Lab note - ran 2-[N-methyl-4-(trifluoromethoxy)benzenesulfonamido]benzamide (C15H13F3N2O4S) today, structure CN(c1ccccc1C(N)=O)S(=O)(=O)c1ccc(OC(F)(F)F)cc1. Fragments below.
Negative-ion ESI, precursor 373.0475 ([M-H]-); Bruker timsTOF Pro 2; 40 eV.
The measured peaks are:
strong (> 30 %):
84.9906 [CF3O-] 161.0223 [C7H4F3O-] 224.9846 [C7H4F3O3S-]
medium (5–30 %):
161.0190 176.0336 177.0171 224.9914
Ion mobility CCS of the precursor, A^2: 173.6
